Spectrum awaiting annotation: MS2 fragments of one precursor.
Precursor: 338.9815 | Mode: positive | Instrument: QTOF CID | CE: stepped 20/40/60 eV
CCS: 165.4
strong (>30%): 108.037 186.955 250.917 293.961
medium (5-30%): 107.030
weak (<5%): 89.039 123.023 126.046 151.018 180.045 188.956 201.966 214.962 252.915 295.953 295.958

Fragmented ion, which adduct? [M+H]+
Formula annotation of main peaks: 293.961 C9H10BrFNO2S+, 250.917 C7H5BrFO2S+, 186.955 C7H5BrF+, 108.037 C7H5F+, 107.030 C7H4F+
m/z 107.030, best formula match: C7H4F+
Neutral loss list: CH3NO (formamide (or NH3 + CO)) to 293.961
What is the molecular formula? C10H12BrFN2O3S
Structure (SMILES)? Cc1cc(F)c(Br)cc1S(=O)(=O)NC(C)C(N)=O
